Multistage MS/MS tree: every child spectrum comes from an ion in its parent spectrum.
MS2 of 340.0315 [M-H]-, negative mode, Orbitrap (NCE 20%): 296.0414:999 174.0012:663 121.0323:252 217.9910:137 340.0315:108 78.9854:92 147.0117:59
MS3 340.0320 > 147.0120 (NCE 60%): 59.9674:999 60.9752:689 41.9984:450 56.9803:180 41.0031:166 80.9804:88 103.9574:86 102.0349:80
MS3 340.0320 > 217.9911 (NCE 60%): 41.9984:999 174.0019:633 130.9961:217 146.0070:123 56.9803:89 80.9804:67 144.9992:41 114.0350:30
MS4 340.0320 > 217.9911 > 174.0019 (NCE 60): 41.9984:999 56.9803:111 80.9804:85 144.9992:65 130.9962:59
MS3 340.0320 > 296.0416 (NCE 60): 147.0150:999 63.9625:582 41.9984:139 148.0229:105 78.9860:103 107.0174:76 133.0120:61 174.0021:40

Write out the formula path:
C14H14NO5S2- -(C9H7NO2S)-> C5H7O3S-
C14H14NO5S2- -(C4H10O2S)-> C10H4NO3S- -(CO2)-> C9H4NOS-
C14H14NO5S2- -(CO2)-> C13H14NO3S2-
Question: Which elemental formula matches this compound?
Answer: C14H15NO5S2
Question: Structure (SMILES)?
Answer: CC(C)S(=O)(=O)CC(=O)Nc1ccc2sc(C(=O)O)cc2c1
